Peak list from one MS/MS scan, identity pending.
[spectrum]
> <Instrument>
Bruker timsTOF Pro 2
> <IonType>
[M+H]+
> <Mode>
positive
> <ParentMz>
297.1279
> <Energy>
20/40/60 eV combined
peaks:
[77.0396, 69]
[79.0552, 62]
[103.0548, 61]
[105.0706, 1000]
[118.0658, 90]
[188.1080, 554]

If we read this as [M+H]+, the neutral should be 297.1279 - 1.0073 = 296.1206 Da.
Accurate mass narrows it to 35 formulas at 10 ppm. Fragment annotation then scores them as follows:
C14H18ClFN4 +0.7 ppm, 100%
C12H14F2N6O +3.1 ppm, 100%
C14H20N2O3S +3.9 ppm, 100%
C12H17FN6S -4.5 ppm, 100%
Tie-break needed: C14H20N2O3S = C14H18ClFN4 on fragment coverage. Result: C14H20N2O3S (+3.9 ppm, RDBE 6).
Main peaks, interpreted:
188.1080 C12H14NO+, loss of C2H7NO2S
118.0658 C8H8N+, loss of C6H13NO3S
105.0706 C8H9+, loss of C6H12N2O3S
103.0548 C8H7+, loss of C6H14N2O3S
79.0552 C6H7+, loss of C8H14N2O3S
77.0396 C6H5+, loss of C8H16N2O3S; phenyl
Product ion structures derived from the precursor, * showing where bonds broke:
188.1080 *Cc1ccccc1CN1CCCC1=O
118.0658 *Cc1ccccc1CN*
105.0706 *Cc1ccccc1C*
103.0548 *Cc1ccccc1C*
The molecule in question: N-({2-[(2-oxopyrrolidin-1-yl)methyl]phenyl}methyl)ethane-1-sulfonamide (C14H20N2O3S), SMILES CCS(=O)(=O)NCc1ccccc1CN1CCCC1=O.
